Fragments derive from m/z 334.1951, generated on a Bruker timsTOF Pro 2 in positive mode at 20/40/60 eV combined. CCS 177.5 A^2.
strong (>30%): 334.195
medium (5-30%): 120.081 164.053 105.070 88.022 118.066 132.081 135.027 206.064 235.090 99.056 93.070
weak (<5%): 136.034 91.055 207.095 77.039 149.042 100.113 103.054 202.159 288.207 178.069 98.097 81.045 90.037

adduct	[M+H]+
candidate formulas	C18H27N3OS (+1.0 ppm), C10H23N9O4 (+1.6 ppm), C8H25F2N9OS (+2.2 ppm), C13H22F3N7 (-3.2 ppm), C20H28ClNO (+5.6 ppm); 27 CHNOPSFCl formulas within 10 ppm
formula	C18H27N3OS
fragments	235.090 C12H15N2OS+; 206.064 C11H12NOS+; 164.053 C9H10NS+; 132.081 C9H10N+; 120.081 C8H10N+; 118.066 C8H8N+; 105.070 C8H9+; 88.022 C3H6NS+
groups	amide; secondary amine; tertiary amine; thioether; benzene ring; piperidine
name	N-({2-[(2-methylpiperidin-1-yl)methyl]phenyl}methyl)-1,3-thiazolidine-4-carboxamide
smiles	CC1CCCCN1Cc1ccccc1CNC(=O)C1CSCN1
